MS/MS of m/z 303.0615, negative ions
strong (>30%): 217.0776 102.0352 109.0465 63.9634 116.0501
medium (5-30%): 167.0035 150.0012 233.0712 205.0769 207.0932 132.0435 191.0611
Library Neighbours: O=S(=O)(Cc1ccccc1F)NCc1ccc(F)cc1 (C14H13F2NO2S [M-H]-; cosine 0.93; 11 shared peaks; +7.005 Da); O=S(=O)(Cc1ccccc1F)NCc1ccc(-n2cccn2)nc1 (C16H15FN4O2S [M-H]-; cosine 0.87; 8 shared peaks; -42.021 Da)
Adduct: [M-H]-
Neutral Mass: 304.0682
Candidate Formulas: C16H17O2PS (+0.3 ppm), C15H13FN2O2S (+2.0 ppm), C10H9ClN10 (-4.1 ppm); 64 CHNOPSFCl formulas within 10 ppm
Formula: C15H13FN2O2S
Smiles: N#Cc1cccc(CNS(=O)(=O)Cc2ccccc2F)c1
Name: N-[(3-cyanophenyl)methyl]-1-(2-fluorophenyl)methanesulfonamide
Instrument: Bruker timsTOF Pro 2
Collision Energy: 40 eV
Ccs: 168.2
